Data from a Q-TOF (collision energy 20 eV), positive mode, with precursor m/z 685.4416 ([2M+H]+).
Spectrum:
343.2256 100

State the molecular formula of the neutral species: C18H26N6O.
